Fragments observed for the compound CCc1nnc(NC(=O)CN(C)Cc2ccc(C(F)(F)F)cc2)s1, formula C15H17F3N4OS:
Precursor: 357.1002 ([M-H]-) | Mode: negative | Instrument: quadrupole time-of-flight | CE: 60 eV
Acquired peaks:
m/z: 68.0020 | I: 64
m/z: 72.9870 | I: 67
m/z: 82.0177 | I: 71
m/z: 83.0256 | I: 36
m/z: 128.0262 | I: 14
m/z: 128.0305 | I: 58
m/z: 159.0404 | I: 12
m/z: 270.0870 | I: 100
CCS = 186.6
